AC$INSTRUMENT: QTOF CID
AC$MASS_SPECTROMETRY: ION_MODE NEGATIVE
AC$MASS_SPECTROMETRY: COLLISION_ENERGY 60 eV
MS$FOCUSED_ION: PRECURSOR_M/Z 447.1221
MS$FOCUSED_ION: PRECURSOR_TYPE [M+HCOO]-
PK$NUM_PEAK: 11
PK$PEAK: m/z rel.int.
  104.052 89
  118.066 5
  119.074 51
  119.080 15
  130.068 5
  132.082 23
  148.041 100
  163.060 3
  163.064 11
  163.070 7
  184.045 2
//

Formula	C20H22N2O5S
Smiles	CCNS(=O)(=O)c1ccc(C(=O)OCC(=O)N2CCCc3ccccc32)cc1
